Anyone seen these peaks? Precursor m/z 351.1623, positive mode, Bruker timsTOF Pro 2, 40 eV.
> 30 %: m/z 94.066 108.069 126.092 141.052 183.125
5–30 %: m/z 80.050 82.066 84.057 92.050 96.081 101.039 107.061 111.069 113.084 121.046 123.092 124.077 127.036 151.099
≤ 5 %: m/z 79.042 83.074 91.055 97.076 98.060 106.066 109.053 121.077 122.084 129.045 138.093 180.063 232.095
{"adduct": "[M+H]+", "fragments": "141.052 C8H7F2+, 127.036 C7H5F2+, 126.092 C7H12NO+, 107.061 C6H7N2+, 96.081 C6H10N+, 84.057 C3H6N3+, 82.066 C5H8N+, 80.050 C5H6N+", "formula": "C17H20F2N4O2", "rdbe": "9", "groups": "amide, methoxy, benzene ring, pyrrolidine, aryl fluoride", "smiles": "O=C(CCc1cccc(F)c1F)N1CC(OC)C(c2cn(C)nn2)C1"}
